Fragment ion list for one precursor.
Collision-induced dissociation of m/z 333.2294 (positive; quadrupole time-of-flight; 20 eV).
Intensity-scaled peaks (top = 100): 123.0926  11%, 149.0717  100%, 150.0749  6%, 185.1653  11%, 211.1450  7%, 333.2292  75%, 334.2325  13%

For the [M+H]+ case the neutral comes to 333.2294 - 1.0073 = 332.2221 Da.
Formula: C18H28N4O2, +2.7 ppm, RDBE 7 (one of 14 candidates at 10 ppm).
Fragment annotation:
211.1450 C11H19N2O2+, loss of C7H10N2
185.1653 C10H21N2O+, loss of C8H8N2O
149.0717 C8H9N2O+, loss of C10H20N2O
123.0926 C7H11N2+, loss of C11H18N2O2
Assigned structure Cc1ccc(NC(=O)NC2CCN(C(=O)CC(C)C)CC2)c(C)n1; molecular formula C18H28N4O2.
